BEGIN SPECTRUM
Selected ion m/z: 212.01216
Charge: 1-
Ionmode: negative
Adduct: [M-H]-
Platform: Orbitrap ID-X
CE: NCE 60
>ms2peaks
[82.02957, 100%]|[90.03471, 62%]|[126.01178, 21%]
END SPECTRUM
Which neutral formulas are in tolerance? C9H8ClNO3 (+0.8 ppm), C10H3F4N (-3.4 ppm), C5H9FNO5P (-3.8 ppm), C6H9ClFNO4 (-4.6 ppm); 8 CHNOPSFCl formulas within 5 ppm. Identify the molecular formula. C9H8ClNO3. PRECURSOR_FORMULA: C9H7ClNO3-. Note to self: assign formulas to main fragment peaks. 126.01178 C6H5ClN-; 90.03471 C6H4N-. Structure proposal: CC(=O)Nc1ccc(C(=O)O)c(Cl)c1.
